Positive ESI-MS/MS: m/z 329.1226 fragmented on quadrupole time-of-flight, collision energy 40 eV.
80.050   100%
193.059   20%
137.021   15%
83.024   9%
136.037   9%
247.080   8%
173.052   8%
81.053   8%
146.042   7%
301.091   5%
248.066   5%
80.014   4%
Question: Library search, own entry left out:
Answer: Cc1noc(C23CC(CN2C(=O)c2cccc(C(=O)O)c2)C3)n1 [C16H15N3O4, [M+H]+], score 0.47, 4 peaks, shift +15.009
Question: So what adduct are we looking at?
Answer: [M+H]+
Question: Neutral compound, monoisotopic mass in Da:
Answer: 328.1147
Question: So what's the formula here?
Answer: C14H15F3N4O2
Question: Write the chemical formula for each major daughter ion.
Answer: 247.080 C9H10F3N4O+, 193.059 C7H8F3N2O+, 136.037 C5H5F3N+, 83.024 C3H3N2O+, 80.050 C5H6N+
Question: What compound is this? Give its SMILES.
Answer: Cc1noc(C2(C(F)(F)F)CCN(C(=O)C3(C#N)CCC3)C2)n1
